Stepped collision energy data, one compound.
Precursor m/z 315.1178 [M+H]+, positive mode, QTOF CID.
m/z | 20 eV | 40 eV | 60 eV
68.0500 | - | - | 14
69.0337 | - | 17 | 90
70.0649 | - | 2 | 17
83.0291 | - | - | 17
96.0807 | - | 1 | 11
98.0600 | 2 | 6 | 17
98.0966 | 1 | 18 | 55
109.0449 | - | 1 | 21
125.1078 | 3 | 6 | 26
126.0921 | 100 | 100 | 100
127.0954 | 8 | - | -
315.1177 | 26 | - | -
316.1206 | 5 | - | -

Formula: C14H19FN2O3S
Smiles: Cc1ccc(S(=O)(=O)NC(C)CN2CCCC2=O)c(F)c1
Name: 2-fluoro-4-methyl-N-[1-(2-oxopyrrolidin-1-yl)propan-2-yl]benzene-1-sulfonamide
